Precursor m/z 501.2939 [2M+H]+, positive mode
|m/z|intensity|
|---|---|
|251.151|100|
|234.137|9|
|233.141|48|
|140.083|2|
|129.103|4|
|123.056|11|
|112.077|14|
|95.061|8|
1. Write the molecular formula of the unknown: C12H18N4O2
2. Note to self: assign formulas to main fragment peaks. 251.151 C12H19N4O2+, 233.141 C12H17N4O+, 129.103 C6H13N2O+, 123.056 C6H7N2O+, 112.077 C6H10NO+, 95.061 C5H7N2+
3. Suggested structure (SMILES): C(C(=O)NC1CCC(=O)NC1C)c1cc(C)[nH]n1
4. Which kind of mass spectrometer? Bruker timsTOF Pro 2
5. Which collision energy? stepped 20/40/60 eV
6. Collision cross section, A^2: 209.5
